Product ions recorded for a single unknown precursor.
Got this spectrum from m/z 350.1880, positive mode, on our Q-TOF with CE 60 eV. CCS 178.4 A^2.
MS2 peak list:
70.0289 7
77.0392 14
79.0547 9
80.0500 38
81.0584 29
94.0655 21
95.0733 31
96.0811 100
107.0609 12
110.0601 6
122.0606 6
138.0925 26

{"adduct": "[M+H]+", "neutral_mass": "349.1802", "precursor_ion": "C18H25FN3O3+", "formula": "C18H24FN3O3", "smiles": "Cc1noc(C)c1CC(C)NC(=O)NCC(C)Oc1ccccc1F"}
